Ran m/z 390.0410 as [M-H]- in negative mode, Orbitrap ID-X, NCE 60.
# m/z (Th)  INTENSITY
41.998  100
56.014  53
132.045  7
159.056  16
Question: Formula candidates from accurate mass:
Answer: C18H15Cl2N3O3 (-2.0 ppm), C11H12Cl2FN9O2 (+2.0 ppm), C10H12F3N3O10 (+2.0 ppm), C10H15F2N3O9S (-3.7 ppm), C14H15FNO9P (+3.7 ppm); 99 CHNOPSFCl formulas within 5 ppm
Question: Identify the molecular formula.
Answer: C18H15Cl2N3O3
Question: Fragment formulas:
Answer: 159.056 C9H7N2O-; 132.045 C8H6NO-; 56.014 C2H2NO-; 41.998 CNO-
Question: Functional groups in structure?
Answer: amide; methoxy; benzene ring; aryl chloride
Question: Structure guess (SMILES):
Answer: COc1cc(C(=O)NCCc2nc(-c3cccc(Cl)c3)no2)ccc1Cl
